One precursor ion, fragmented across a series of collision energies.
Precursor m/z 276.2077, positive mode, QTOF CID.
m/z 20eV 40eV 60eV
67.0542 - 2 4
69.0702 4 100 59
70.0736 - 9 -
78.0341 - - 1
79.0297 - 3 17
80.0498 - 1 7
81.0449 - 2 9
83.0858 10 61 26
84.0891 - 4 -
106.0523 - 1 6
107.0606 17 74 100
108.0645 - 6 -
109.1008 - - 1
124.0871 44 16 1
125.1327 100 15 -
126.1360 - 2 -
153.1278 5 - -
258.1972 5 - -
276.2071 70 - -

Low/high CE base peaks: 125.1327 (C9H17+) / 107.0606 (C6H7N2+).
adduct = [M+H]+
formula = C16H25N3O
smiles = CC1CC(C(=O)NC(C)c2cnccn2)CC(C)(C)C1
